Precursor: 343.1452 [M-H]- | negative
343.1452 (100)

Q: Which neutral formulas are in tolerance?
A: C22H20N2O2 (0.0 ppm), C14H22ClFN6O (-0.8 ppm), C16H26Cl2N4 (-2.8 ppm), C13H29ClN2O4S (-3.4 ppm); 30 CHNOPSFCl formulas within 5 ppm
Q: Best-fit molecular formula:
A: C22H20N2O2
Q: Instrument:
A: Orbitrap ID-X
Q: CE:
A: NCE 20
